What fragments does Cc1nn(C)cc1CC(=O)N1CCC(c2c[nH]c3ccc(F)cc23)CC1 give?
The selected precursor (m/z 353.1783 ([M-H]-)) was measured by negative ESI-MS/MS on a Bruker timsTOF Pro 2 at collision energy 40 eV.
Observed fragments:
strong (>30%): 160.057 [C10H7FN-] 217.116 [C13H14FN2-] 353.179 [C20H22FN4O-]
medium (5-30%): 215.099 [C13H12FN2-]
weak (<5%): 173.065 [C11H8FN-] 174.073 [C11H9FN-]
CCS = 187.9
